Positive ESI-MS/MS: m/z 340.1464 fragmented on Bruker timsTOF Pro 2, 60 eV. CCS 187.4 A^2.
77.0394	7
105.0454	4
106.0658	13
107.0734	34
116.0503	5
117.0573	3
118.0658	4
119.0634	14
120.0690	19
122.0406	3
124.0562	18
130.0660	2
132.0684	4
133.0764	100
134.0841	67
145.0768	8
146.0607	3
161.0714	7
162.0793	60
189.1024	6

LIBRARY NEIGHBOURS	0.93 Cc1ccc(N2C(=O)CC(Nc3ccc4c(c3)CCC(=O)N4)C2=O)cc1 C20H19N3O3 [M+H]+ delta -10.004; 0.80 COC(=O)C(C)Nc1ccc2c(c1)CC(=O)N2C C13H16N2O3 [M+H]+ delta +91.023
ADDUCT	[M+H]+
NEUTRAL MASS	339.1383
FORMULA	C19H18FN3O2
RDBE	12
GROUPS	lactam, aniline nitrogen, benzene ring, aryl fluoride
SMILES	O=C1CCc2cc(NC3CCN(c4ccccc4F)C3=O)ccc2N1
